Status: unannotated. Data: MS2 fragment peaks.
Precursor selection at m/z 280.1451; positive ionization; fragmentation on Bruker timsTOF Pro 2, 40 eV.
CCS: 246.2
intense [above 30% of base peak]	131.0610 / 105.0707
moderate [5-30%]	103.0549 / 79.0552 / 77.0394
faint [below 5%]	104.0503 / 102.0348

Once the [M+H]+ adduct is accounted for, M = 280.1451 - 1.0073 = 279.1378 Da.
Formula: C17H17N3O, +2.4 ppm, RDBE 11 (one of 15 candidates at 10 ppm).
The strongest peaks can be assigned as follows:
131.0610 C8H7N2+, loss of C9H11NO
105.0707 C8H9+, loss of C9H9N3O
104.0503 C7H6N+, loss of C10H12N2O
103.0549 C8H7+, loss of C9H11N3O
79.0552 C6H7+, loss of C11H11N3O
77.0394 C6H5+, loss of C11H13N3O; phenyl
Structural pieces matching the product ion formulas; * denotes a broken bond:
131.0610 *CNc1ccc(C#N)cc1
105.0707 *Cc1cccc(C)c1
104.0503 *c1ccc(C#N)cc1
103.0549 *Cc1cccc(C)c1
The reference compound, c1ccc(CNC(=O)CNc2ccc(C#N)cc2)cc1C, has the formula C17H17N3O.
